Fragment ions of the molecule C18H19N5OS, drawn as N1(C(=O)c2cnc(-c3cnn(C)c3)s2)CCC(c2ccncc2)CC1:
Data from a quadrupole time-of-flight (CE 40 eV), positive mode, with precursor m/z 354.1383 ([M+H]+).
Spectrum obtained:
- + (0-5%): 80.0496,132.0808,162.1151
- ++ (5-30%): 144.0815,146.0969,161.1078,166.0245,194.0190,354.1372
- +++ (30-100%): 120.0813,164.0284,192.0230
Collision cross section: 196.3
